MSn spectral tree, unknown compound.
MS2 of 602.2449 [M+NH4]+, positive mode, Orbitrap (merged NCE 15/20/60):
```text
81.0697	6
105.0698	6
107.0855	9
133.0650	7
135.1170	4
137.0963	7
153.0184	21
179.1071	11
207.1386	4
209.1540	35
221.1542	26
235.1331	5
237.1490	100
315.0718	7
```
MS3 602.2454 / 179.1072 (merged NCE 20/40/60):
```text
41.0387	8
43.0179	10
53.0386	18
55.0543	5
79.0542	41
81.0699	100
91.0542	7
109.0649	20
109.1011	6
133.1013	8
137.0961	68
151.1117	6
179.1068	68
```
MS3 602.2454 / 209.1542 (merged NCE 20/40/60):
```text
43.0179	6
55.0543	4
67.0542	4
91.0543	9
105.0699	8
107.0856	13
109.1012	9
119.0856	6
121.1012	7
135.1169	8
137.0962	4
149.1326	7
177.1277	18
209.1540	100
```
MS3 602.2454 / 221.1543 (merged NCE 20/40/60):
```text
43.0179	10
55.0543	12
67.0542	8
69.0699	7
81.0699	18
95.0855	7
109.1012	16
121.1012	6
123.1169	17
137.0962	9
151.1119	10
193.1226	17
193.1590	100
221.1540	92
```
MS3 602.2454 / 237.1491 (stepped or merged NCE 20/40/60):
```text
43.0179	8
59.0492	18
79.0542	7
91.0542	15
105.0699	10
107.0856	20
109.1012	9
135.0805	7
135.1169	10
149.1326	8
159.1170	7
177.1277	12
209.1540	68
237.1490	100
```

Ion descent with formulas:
C27H40NO14+, minus C16H25NO12 gives C11H15O2+
C27H40NO14+, minus C14H19NO12 gives C13H21O2+
C27H40NO14+, minus C13H19NO12 gives C14H21O2+
C27H40NO14+, minus C13H19NO11 gives C14H21O3+
{"formula": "C27H36O14", "class": "Benzoic acids and derivatives", "smiles": "CC(C)(O)C=C1C(=O)C(C)(C)C(=O)C(C)(C)C1(O)OC1OC(COC(=O)c2cc(O)c(O)c(O)c2)C(O)C(O)C1O"}
